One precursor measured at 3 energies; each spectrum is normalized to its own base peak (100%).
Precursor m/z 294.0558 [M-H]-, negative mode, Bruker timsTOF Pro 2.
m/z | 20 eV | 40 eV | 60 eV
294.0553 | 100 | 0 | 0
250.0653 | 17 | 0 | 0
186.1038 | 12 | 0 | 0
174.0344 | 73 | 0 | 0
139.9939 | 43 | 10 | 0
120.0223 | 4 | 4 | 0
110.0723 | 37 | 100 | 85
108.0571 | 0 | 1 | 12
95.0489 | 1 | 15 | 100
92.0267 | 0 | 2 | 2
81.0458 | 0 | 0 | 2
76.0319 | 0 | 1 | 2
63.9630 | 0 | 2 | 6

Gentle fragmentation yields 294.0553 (C12H12N3O4S-) as the main ion, while stronger fragmentation makes 95.0489 (C6H7O-) the main ion.
1. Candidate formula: C12H13N3O4S
2. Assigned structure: Cc1cc(NS(=O)(=O)c2cccc(C(=O)O)c2)n(C)n1
